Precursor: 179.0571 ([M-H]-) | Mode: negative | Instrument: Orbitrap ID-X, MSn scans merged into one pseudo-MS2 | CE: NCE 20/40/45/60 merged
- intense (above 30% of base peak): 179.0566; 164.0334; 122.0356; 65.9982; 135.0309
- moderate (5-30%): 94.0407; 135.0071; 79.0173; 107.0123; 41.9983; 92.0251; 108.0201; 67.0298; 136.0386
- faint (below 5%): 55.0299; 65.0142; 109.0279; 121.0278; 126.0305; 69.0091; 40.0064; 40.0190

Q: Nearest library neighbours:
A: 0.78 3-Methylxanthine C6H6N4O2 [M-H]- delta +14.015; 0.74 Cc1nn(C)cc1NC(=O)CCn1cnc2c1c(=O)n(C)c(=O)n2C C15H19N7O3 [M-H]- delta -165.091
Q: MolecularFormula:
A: C7H8N4O2
Q: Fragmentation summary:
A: 164.0334 C6H4N4O2-; 136.0386 C5H4N4O-; 135.0309 C5H3N4O-; 135.0071 C5HN3O2-; 41.9983 CNO-
Q: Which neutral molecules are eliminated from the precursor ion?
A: CH3 (a methyl radical) to 164.0334
Q: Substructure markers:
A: 41.9983 = cyanate
Q: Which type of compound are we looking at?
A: Imidazopyrimidines / Purines and purine derivatives
Q: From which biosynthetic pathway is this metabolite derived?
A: Alkaloids / Pseudoalkaloids / Purine alkaloids
Q: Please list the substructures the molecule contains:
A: imidazole; pyrimidine
Q: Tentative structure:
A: Cn1c(=O)n(C)c(=O)c2[nH]cnc21
Q: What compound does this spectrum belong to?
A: theophylline
Q: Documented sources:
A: Paullinia cupana, Ilex paraguariensis, Theobroma cacao and others
